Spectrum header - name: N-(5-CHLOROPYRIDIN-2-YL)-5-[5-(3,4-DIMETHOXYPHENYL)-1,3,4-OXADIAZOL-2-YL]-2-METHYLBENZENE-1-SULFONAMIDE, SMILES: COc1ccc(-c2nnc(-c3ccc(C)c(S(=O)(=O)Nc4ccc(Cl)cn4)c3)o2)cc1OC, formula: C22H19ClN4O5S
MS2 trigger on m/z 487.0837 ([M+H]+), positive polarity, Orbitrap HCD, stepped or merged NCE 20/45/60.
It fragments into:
90.046 163 <C7H6+>, 101.002 59 <C7HO+>, 104.049 39, 122.036 51, 128.013 247, 149.023 47, 164.070 80, 165.054 569, 238.099 68, 249.066 63 <C15H9N2O2+>, 253.110 200, 264.089 115, 295.108 229 <C17H15N2O3+>, 296.116 637, 328.105 98, 487.083 1000 <C22H20ClN4O5S+>
